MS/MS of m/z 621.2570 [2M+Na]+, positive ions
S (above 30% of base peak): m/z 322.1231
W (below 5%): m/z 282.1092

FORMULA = C15H19F2NO3
INSTRUMENT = Bruker timsTOF Pro 2
COLLISION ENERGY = 20/40/60 eV combined
CCS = 232.4
